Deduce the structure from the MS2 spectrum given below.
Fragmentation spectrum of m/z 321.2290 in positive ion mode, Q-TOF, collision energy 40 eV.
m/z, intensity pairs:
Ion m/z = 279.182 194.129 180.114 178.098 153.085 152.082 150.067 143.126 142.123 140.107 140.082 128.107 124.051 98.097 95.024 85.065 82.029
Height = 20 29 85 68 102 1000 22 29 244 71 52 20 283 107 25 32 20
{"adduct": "[M+H]+", "neutral_mass": "320.2212", "formula": "C17H28N4O2", "smiles": "CC(C)Oc1ccnc(N2CCCN(CC3CCCO3)CC2)n1"}
